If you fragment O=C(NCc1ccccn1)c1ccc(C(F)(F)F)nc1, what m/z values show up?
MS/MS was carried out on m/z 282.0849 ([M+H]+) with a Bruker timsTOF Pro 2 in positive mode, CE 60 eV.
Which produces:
tall (above 30% of base peak): m/z 146.022, 126.015, 96.025, 92.050
medium (5-30%): m/z 75.004, 65.039
short (below 5%): m/z 174.016, 119.011, 76.019, 68.996
Collision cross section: 162.6
